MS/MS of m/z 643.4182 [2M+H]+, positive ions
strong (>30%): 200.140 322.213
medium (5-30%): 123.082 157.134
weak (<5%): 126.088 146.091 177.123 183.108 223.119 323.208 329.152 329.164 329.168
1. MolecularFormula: C17H27N3O3
2. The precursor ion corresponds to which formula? C34H55N6O6+
3. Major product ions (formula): 322.213 C17H28N3O3+; 200.140 C9H18N3O2+; 157.134 C8H17N2O+; 123.082 C8H11O+
4. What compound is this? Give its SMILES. Cc1cc(C(C)NC(=O)NCC(=O)NC2CCCCC2)c(C)o1
5. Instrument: Bruker timsTOF Pro 2
6. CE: 20 eV
7. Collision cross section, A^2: 259.3
